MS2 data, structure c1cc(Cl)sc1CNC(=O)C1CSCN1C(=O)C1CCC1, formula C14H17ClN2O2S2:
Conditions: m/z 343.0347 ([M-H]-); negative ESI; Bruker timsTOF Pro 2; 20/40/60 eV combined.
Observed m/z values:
343.0353  55 = C14H16ClN2O2S2-
297.0480  34 = C13H14ClN2O2S-
260.9931  45 = C9H10ClN2OS2-
231.9666  100 = C8H7ClNOS2-
228.0265  58
215.0048  20 = C8H8ClN2OS-
192.0493  39
179.0290  19 = C8H7N2OS-
162.0021  13 = C8H4NOS-
142.0337  10 = C6H8NOS-
124.0772  35 = C7H10NO-
110.0079  34 = C5H4NS-
98.0619  10 = C5H8NO-
92.9806  13 = C5HS-
